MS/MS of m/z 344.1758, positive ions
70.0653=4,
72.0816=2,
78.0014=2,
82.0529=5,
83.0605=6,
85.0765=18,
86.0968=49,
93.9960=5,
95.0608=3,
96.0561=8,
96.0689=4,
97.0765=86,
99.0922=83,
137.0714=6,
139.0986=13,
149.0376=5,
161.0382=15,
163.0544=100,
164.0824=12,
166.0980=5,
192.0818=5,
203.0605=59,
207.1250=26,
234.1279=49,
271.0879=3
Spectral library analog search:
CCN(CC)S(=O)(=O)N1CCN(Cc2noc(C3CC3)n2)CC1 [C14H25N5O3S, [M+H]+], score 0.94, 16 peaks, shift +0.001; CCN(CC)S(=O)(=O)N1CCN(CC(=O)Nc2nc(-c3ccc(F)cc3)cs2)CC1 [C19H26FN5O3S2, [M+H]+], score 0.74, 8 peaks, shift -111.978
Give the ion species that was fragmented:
[M+H]+
What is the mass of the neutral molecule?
343.1678
Formula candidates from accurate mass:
C14H25N5O3S (+2.1 ppm), C10H24F2N7O2P (-3.5 ppm), C11H23F2N5O5 (+5.2 ppm), C15H26N3O4P (+7.1 ppm), C12H24F3N5OS (+9.2 ppm); 45 CHNOPSFCl formulas within 10 ppm
Best-fit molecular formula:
C14H25N5O3S
Annotated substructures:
tertiary amine; sulfonamide; piperazine
Annotated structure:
CC(C)N(C)S(=O)(=O)N1CCN(Cc2noc(C3CC3)n2)CC1
MS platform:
Bruker timsTOF Pro 2
Which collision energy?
40 eV
CCS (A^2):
182.5
